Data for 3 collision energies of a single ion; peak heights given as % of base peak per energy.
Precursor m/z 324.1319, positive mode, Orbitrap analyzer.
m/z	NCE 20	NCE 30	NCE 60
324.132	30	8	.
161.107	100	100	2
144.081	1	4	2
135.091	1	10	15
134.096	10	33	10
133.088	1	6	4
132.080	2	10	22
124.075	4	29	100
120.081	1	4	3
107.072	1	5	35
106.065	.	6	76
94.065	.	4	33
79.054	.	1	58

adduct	[M+H]+
fragments	161.107 C10H13N2+, 135.091 C8H11N2+, 134.096 C9H12N+, 132.080 C9H10N+, 107.072 C7H9N+, 106.065 C7H8N+, 94.065 C6H8N+
formula	C16H16F3N3O
smiles	Cc1cccc(CN2CC(Oc3ccnc(C(F)(F)F)c3)C2)n1
